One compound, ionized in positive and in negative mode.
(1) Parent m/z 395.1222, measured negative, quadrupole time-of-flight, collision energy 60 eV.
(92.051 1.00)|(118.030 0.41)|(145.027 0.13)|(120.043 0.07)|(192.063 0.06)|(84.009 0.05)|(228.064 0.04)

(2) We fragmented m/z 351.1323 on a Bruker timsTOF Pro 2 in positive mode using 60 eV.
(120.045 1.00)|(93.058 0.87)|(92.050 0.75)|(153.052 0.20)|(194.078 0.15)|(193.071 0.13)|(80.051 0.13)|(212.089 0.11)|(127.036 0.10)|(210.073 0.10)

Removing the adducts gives 350.1240 from 395.1222 as [M+HCOO]-; 350.1250 from 351.1323 as [M+H]+.
{"formula": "C18H17F3N2O2", "fragments": "from the [M+H]+ precursor, 194.078 C11H10F2N+, 153.052 C9H7F2+, 120.045 C7H6NO+, 93.058 C6H7N+", "smiles": "c1(C(F)(F)F)cccc(C2CC(O)CN2C(=O)Cc2cccnc2)c1"}
